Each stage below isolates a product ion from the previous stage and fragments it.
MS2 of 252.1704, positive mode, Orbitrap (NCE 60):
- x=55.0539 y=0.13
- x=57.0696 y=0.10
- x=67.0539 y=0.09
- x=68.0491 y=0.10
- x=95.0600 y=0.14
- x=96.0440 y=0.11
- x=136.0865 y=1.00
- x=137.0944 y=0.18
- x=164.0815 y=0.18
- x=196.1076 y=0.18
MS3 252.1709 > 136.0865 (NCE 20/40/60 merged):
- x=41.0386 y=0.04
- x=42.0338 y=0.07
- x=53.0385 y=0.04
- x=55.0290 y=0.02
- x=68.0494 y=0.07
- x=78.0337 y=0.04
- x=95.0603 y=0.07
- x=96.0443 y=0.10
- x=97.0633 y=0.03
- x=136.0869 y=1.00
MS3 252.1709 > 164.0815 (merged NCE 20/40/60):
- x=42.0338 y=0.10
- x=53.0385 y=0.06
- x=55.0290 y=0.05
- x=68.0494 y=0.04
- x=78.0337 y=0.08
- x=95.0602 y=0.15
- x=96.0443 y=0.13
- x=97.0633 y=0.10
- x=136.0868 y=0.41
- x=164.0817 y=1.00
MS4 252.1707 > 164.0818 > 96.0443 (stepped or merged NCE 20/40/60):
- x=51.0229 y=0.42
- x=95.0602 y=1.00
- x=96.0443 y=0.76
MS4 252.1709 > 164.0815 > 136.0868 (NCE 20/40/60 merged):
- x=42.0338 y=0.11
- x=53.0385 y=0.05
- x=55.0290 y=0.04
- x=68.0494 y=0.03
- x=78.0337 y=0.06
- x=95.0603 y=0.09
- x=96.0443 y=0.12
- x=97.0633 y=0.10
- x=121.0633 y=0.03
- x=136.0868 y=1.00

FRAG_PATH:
C13H22N3O2+ -(C6H12O2)-> C7H10N3+
C13H22N3O2+ -(C5H12O)-> C8H10N3O+ -(CO)-> C7H10N3+
1. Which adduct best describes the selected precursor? [M+H]+
2. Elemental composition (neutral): C13H21N3O2
3. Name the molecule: methyl 3-(2,2-dimethylpropyl)-5H,6H,7H,8H-[1,2,4]triazolo[4,3-a]pyridine-6-carboxylate
4. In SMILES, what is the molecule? COC(=O)C1CCc2nnc(CC(C)(C)C)n2C1
